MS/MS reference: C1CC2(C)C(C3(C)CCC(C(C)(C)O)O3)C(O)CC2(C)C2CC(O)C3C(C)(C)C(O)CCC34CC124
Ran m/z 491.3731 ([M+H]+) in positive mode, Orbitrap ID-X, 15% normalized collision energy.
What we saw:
71.049  3 (C4H7O+); 107.085  5 (C8H11+); 123.117  4 (C9H15+); 125.096  17 (C8H13O+); 143.107  100 (C8H15O2+)
